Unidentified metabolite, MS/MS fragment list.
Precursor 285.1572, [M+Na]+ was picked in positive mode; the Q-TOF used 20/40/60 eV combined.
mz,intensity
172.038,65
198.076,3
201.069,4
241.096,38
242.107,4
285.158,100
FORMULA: C15H22N2O2
SMILES: Cc1cc(C)c(C(=O)N2CCCCCCC2)c(=O)[nH]1
